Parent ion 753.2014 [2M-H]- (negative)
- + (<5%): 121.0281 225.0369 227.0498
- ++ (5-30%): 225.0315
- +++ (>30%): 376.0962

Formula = C17H19N3O5S
Fragments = 227.0498 C9H11N2O3S-
Smiles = CC(NC(=O)NCc1ccc2c(c1)OCO2)c1cccc(S(N)(=O)=O)c1
Instrument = Bruker timsTOF Pro 2
Collision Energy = 40 eV
Ccs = 251.4
